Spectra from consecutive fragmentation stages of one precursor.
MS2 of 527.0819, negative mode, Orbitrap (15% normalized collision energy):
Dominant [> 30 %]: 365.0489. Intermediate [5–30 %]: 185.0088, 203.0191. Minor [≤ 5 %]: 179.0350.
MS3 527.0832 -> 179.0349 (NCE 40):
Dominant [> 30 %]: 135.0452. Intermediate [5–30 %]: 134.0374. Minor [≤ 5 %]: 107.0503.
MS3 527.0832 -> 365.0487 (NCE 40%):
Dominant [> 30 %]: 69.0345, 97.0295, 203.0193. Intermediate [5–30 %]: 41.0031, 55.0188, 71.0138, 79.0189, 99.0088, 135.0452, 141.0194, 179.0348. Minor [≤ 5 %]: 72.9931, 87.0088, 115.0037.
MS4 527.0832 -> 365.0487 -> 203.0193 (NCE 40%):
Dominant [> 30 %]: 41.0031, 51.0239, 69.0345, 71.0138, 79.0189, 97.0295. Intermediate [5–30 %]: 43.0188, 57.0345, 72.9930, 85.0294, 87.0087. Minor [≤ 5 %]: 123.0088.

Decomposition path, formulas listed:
C25H19O13- -(C16H12O9)-> C9H7O4-
C25H19O13- -(C9H6O3)-> C16H13O10- -(C9H6O3)-> C7H7O7-
Q: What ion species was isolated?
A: [M-H]-
Q: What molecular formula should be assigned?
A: C25H20O13
Q: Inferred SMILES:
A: O=C(C=Cc1ccc(O)c(O)c1)OC1C=C(C(=O)O)OC(C(=O)O)C1OC(=O)C=Cc1ccc(O)c(O)c1
Q: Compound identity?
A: (2S,3R,4R)-3,4-bis[[(E)-3-(3,4-dihydroxyphenyl)prop-2-enoyl]oxy]-3,4-dihydro-2H-pyran-2,6-dicarboxylic acid
Q: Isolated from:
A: Ipomoea batatas
